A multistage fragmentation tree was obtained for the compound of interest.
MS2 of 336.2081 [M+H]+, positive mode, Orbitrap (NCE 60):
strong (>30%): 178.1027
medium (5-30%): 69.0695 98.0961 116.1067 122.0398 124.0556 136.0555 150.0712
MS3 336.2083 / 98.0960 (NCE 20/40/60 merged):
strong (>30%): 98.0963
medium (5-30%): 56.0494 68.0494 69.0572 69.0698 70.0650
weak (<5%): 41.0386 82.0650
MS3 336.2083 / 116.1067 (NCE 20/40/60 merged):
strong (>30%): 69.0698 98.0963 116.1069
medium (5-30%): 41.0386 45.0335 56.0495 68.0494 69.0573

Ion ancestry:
C18H27FN3O2+, minus C12H15FN2O2 gives C6H12N+
C18H27FN3O2+, minus C12H13FN2O gives C6H14NO+
Q: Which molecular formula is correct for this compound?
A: C18H26FN3O2
Q: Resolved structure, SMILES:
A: CC(O)C1CCN(C(=O)NC2CCCN(c3ccccc3F)C2)C1
